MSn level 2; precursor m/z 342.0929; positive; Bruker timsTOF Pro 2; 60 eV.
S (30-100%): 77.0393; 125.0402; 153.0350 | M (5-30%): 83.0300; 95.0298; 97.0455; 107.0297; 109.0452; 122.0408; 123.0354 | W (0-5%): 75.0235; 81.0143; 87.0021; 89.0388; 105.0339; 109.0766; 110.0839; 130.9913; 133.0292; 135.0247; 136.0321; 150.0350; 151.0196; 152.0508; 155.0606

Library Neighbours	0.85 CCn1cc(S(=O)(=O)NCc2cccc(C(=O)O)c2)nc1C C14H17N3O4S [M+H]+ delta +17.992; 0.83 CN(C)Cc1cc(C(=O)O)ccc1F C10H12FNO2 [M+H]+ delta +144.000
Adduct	[M+H]+
Formula	C14H16FN3O4S
Fragments	153.0350 C8H6FO2+; 125.0402 C7H6FO+; 107.0297 C7H4F+
Smiles	CC(C)n1cnc(S(=O)(=O)NCc2cc(C(=O)O)ccc2F)c1
